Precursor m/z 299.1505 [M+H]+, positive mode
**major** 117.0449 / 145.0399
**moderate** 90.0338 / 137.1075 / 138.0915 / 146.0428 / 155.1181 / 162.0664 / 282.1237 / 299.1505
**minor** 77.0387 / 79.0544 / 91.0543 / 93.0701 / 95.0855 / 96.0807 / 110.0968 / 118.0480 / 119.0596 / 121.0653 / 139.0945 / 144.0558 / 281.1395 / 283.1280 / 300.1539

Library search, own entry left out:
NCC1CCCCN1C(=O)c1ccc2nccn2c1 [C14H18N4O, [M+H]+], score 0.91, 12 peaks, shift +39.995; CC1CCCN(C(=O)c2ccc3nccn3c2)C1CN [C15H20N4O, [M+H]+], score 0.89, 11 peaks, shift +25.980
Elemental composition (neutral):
C16H18N4O2
Annotate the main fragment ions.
145.0399 C8H5N2O+; 138.0915 C8H12NO+; 117.0449 C7H5N2+
Can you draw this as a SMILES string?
C1CC1C1NC(=O)CCC1NC(=O)c1cc2cccnc2[nH]1
Which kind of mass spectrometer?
Bruker timsTOF Pro 2
CE:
20/40/60 eV combined
Collision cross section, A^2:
179.9
